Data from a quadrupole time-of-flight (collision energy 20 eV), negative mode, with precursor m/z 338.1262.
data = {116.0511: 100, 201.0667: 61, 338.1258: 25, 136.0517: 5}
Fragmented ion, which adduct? [M-H]-
Formula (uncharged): C17H17N5O3
Annotated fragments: 201.0667 C11H9N2O2-; 136.0517 C6H6N3O-
What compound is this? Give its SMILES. O=C(OC)c1cc(C(=O)Nc2cnn(CC)c2)n(-c2ccccc2)n1
Compound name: methyl 5-[(1-ethyl-1H-pyrazol-4-yl)carbamoyl]-1-phenyl-1H-pyrazole-3-carboxylate
